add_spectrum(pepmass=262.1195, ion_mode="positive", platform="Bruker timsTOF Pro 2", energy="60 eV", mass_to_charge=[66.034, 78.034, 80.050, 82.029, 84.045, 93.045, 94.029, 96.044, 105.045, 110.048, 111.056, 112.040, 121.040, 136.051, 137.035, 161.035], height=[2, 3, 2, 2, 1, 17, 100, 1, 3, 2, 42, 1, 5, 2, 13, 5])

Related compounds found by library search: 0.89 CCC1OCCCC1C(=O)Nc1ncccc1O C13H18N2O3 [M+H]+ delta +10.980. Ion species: [M+H]+. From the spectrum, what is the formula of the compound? C13H15N3O3. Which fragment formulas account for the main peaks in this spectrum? 111.056 C5H7N2O+; 94.029 C5H4NO+; 93.045 C5H5N2+. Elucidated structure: CCC(C)c1cc(C(=O)Nc2ncccc2O)on1.
